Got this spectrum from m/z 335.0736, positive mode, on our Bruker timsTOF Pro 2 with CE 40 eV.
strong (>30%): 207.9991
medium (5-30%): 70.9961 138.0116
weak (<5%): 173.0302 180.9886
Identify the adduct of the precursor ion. [M+H]+. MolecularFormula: C15H15ClN4OS. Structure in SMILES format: Cc1nc(CN(C)Cc2csc(-c3ccc(Cl)cc3)n2)no1.
